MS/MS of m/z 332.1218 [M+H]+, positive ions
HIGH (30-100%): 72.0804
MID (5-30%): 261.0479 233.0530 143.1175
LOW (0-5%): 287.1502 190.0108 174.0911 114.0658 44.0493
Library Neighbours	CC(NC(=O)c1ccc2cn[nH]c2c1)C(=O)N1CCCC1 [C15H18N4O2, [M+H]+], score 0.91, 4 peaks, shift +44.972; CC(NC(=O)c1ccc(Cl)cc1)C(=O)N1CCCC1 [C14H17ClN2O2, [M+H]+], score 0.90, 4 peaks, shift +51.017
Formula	C14H16F3N3O3
Precursor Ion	C14H17F3N3O3+
Fragments	261.0479 C10H8F3N2O3+, 233.0530 C9H8F3N2O2+, 143.1175 C7H15N2O+, 72.0804 C4H10N+, 44.0493 C2H6N+
Neutral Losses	C4H9N (pyrrolidine) to 261.0479
Groups	amide; pyridine; pyrrolidine; trifluoromethyl
Smiles	C1CCN(C(=O)C(C)NC(=O)c2c[nH]c(=O)c(C(F)(F)F)c2)C1
Name	6-oxo-N-[(2S)-1-oxo-1-(pyrrolidin-1-yl)propan-2-yl]-5-(trifluoromethyl)-1,6-dihydropyridine-3-carboxamide
Instrument	Orbitrap ID-X
Collision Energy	20% (normalized)
